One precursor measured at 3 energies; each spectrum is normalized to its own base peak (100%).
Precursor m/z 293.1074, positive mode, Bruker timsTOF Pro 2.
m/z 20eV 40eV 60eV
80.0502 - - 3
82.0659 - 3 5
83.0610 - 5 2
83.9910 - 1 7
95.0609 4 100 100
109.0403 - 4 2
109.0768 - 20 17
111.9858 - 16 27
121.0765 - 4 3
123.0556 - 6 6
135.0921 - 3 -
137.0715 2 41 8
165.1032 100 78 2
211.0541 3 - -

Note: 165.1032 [C9H13N2O+] is the top peak at low CE, replaced by 95.0609 [C5H7N2+] once the energy is high.
1. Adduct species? [M+H]+
2. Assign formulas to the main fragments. 165.1032 C9H13N2O+; 137.0715 C7H9N2O+; 111.9858 C4H2NOS+; 109.0768 C6H9N2+; 95.0609 C5H7N2+
3. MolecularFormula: C13H16N4O2S
4. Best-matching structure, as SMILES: Cn1cc(C2OCCCC2NC(=O)c2cscn2)cn1
